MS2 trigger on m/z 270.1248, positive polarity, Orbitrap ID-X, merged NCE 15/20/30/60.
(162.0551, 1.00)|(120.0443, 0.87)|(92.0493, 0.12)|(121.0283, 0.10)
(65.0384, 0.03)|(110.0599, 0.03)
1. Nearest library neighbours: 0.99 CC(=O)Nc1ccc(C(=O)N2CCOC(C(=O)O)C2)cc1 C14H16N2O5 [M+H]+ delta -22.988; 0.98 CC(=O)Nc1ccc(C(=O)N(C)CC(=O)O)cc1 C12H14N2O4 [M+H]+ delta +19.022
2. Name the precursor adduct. [M+H]+
3. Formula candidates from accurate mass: C9H21Cl2N5 (+0.5 ppm), C13H20NO3P (-2.1 ppm), C7H17ClFN7O (+3.0 ppm), C15H15N3O2 (+4.1 ppm); 9 CHNOPSFCl formulas within 5 ppm
4. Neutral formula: C15H15N3O2
5. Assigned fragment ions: 162.0551 C9H8NO2+, 120.0443 C7H6NO+, 92.0493 C6H6N+
6. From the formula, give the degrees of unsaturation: 10
7. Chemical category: Benzenoids > Benzene and substituted derivatives > Anilides
8. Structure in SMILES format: CC(=O)Nc1ccc(C(=O)Nc2ccccc2N)cc1
9. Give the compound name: Tacedinaline
